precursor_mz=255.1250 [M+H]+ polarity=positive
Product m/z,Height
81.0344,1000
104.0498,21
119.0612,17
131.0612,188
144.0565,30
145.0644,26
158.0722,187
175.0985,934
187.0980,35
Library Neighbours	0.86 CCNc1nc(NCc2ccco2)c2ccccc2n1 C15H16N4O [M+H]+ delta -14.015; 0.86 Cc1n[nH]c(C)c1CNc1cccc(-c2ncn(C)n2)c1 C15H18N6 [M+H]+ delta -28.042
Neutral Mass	254.1168
Candidate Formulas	C14H14N4O (+3.8 ppm), C10H19FO6 (+4.6 ppm), C8H16F2N4O3 (-5.2 ppm), C9H14F4N4 (+8.9 ppm); 18 CHNOPSFCl formulas within 10 ppm
Formula	C14H14N4O
Fragments	187.0980 C10H11N4+; 175.0985 C9H11N4+; 158.0722 C9H8N3+; 131.0612 C8H7N2+; 81.0344 C5H5O+
Smiles	N(Cc1ccco1)c1nc(NC)nc2ccccc12
Instrument	Bruker timsTOF Pro 2
Collision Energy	40 eV
Ccs	159.1
